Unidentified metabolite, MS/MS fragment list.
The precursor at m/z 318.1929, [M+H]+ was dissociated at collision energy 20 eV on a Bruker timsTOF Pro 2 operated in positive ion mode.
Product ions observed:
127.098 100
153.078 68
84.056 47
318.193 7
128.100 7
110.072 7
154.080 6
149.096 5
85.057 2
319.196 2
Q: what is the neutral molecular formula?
C16H23N5O2
SMILES:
CCCOc1cccc(CNC(=O)NC(C)c2nncn2C)c1
Annotated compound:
3-[1-(4-methyl-4H-1,2,4-triazol-3-yl)ethyl]-1-[(3-propoxyphenyl)methyl]urea
